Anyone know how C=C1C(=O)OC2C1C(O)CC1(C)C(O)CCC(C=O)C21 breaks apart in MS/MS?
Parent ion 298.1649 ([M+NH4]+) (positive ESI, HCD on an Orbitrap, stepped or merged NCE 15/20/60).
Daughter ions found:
strong (>30%): 263.128 245.118 298.165 199.112 227.107 217.123
medium (5-30%): 171.117 143.086 281.139 117.070 129.070 91.054 105.070 145.101 155.085 128.062 181.101 166.078 156.093
